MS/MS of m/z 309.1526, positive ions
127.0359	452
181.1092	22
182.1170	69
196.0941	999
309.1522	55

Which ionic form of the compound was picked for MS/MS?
[M+H]+
Candidate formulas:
C15H18F2N4O (+1.5 ppm), C15H26F2S2 (+3.0 ppm), C12H22F2N4OS (-9.5 ppm); 27 CHNOPSFCl formulas within 10 ppm
Deduce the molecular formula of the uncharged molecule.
C15H18F2N4O
MS2 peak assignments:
196.0941 C11H12F2N+; 182.1170 C8H14N4O+; 127.0359 C7H5F2+
Suggested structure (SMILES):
CN(C)c1noc(CN(Cc2ccc(F)cc2F)C2CC2)n1
Instrument:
Bruker timsTOF Pro 2
Which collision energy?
20 eV
CCS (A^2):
165.1
